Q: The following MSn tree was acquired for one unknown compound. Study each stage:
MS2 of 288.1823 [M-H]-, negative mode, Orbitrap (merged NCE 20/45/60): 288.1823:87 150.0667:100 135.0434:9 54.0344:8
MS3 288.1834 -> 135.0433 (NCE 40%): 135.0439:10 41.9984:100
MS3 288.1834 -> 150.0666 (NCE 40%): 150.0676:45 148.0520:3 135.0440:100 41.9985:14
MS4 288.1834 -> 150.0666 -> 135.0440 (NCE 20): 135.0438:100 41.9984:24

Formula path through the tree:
C15H22N5O- -(C9H17N2)-> C6H5N3O-
C15H22N5O- -(C8H14N2)-> C7H8N3O- -(CH3)-> C6H5N3O-
FORMULA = C15H23N5O
SMILES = CCc1[nH]nc(NC(=O)c2cc(C(C)(C)C)nn2C)c1C
